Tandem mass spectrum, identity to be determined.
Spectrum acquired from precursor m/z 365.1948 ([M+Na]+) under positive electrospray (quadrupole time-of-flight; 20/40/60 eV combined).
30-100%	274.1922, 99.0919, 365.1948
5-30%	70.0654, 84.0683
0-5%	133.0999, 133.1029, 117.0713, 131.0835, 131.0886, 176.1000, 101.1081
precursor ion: C19H26N4NaO2+
fragments: 274.1922 C16H24N3O+; 133.1029 C10H13+; 99.0919 C5H11N2+; 84.0683 C4H8N2+; 70.0654 C4H8N+
formula: C19H26N4O2
rdbe: 9
groups: tertiary amine; urea; benzene ring; piperazine
smiles: Cc1cc(C)cc(CCNC(=O)N2CCN(Cc3ccon3)CC2)c1
